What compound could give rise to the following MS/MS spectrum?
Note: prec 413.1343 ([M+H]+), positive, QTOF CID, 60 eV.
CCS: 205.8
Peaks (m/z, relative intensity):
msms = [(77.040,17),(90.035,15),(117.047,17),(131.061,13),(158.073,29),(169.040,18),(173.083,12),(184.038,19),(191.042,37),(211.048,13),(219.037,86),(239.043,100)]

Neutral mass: 412.1259. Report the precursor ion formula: C20H16F3N6O+. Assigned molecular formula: C20H15F3N6O. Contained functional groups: amide, benzene ring, pyrazole, trifluoromethyl. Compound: N-[4-(1-methyl-1H-1,2,4-triazol-3-yl)phenyl]-1-phenyl-5-(trifluoromethyl)-1H-pyrazole-4-carboxamide. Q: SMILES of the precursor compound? Cn1cnc(-c2ccc(NC(=O)c3cnn(-c4ccccc4)c3C(F)(F)F)cc2)n1.
